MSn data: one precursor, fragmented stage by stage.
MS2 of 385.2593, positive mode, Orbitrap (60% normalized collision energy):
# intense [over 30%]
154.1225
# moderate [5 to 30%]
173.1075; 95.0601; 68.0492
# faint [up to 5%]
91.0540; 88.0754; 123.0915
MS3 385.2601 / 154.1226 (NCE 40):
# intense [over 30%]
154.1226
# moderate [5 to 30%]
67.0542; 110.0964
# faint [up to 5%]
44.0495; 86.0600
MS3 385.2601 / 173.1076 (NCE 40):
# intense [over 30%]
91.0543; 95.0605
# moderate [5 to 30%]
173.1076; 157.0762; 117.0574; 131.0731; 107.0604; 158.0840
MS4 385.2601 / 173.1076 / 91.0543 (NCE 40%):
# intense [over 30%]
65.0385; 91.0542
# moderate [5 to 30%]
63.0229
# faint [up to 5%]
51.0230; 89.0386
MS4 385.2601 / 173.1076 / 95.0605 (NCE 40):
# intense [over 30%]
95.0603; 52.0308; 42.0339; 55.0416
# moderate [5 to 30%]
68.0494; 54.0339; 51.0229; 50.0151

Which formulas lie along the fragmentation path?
C22H33N4O2+, minus C13H17N3O gives C9H16NO+
C22H33N4O2+, minus C11H20N2O2 gives C11H13N2+, minus C4H6N2 gives C7H7+
adduct	[M+H]+
formula	C22H32N4O2
smiles	Cn1nccc1C1=CC2CCC(C1)N2C(=O)CC1(N2CCOCC2)CCCC1
